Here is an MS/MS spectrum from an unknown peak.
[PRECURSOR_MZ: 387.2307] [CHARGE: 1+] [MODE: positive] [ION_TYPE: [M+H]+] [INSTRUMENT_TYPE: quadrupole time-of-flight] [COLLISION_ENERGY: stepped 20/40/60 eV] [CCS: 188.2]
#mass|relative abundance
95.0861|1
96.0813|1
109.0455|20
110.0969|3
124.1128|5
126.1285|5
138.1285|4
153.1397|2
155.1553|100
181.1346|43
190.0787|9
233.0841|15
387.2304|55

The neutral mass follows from [M+H]+ as 387.2307 - 1.0073 = 386.2234 Da.
Candidate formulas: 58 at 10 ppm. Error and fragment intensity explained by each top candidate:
C20H27FN6O +1.0 ppm, 100%
C17H28F2N6O2 -2.0 ppm, 88%
C18H32FN4O2P -3.3 ppm, 88%
C19H31FN2O5 +4.5 ppm, 88%
best_formula=C20H27FN6O ppm_error=+1.0 rdbe=10
Main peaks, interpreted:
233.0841 C11H10FN4O+, loss of C9H18N2
190.0787 C10H9FN3+, loss of C10H19N3O
181.1346 C10H17N2O+, loss of C10H11FN4
155.1553 C9H19N2+, loss of C11H9FN4O
109.0455 C7H6F+, loss of C13H22N6O; fluorobenzyl
Here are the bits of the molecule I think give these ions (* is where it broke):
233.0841 *C(=O)NCc1ncn(Cc2cccc(F)c2)n1
190.0787 *Cc1ncn(Cc2cccc(F)c2)n1
181.1346 *C(=O)N1CCC2(CCCN(C)C2)C1
155.1553 *N1CCC2(CCCN(C)C2)C1
Record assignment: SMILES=CN1CCCC2(CCN(C(=O)NCc3ncn(Cc4cccc(F)c4)n3)C2)C1; formula=C20H27FN6O
